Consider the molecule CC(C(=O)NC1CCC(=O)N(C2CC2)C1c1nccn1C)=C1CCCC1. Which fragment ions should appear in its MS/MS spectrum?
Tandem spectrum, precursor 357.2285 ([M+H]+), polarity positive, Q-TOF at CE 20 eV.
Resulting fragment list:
- Dominant (30-100%): 123.0811 [C8H11O+], 235.1560 [C12H19N4O+], 357.2296 [C20H29N4O2+]
- Intermediate (5-30%): 178.0981 [C9H12N3O+], 217.1451 [C12H17N4+], 218.1294 [C12H16N3O+], 300.1711 [C17H22N3O2+]
- Minor (0-5%): 95.0859 [C7H11+]
